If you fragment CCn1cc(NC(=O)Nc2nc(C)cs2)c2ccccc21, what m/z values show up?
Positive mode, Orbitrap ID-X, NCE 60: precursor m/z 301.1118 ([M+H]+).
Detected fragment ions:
major (> 30 %) | 115.0323, 132.0680, 141.0116, 159.0551, 161.1072
moderate (5–30 %) | 106.0650, 133.0759, 187.0865
